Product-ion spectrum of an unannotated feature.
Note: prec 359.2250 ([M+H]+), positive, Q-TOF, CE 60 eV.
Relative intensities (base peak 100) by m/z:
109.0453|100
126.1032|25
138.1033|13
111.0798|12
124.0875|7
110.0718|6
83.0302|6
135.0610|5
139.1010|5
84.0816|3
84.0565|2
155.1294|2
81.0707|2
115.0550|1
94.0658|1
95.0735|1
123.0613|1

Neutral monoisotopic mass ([M+H]+): 359.2250 - 1.0073 = 358.2177 Da
Of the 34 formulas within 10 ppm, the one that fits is C20H27FN4O (+2.3 ppm, RDBE 9).
Product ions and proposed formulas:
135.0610 C9H8F+, loss of C11H20N4O
126.1032 C6H12N3+, loss of C14H16FNO
124.0875 C6H10N3+, loss of C14H18FNO
111.0798 C7H11O+, loss of C13H17FN4
110.0718 C5H8N3+, loss of C15H20FNO
109.0453 C7H6F+, loss of C13H22N4O; fluorobenzyl
Final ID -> CC(C)c1nnc(CNC(=O)C2(c3ccc(F)cc3)CCCCC2)n1C | C20H27FN4O
